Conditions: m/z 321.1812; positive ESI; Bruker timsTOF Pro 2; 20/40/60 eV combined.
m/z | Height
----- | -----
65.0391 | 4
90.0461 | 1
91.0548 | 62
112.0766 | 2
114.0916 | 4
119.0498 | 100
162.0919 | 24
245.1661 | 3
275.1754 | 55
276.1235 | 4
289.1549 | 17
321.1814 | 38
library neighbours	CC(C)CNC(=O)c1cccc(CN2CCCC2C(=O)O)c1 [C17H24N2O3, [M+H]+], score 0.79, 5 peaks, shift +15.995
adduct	[M+H]+
formula	C17H24N2O4
fragments	289.1549 C16H21N2O3+; 276.1235 C15H18NO4+; 275.1754 C16H23N2O2+; 162.0919 C10H12NO+; 119.0498 C8H7O+; 114.0916 C6H12NO+; 91.0548 C7H7+; 65.0391 C5H5+
diagnostic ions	91.0548 = benzyl/tropylium
name	1-{[3-(dimethylcarbamoyl)phenyl]methyl}-2-(methoxymethyl)pyrrolidine-2-carboxylic acid
smiles	CN(C)C(=O)c1cccc(CN2CCCC2(COC)C(=O)O)c1
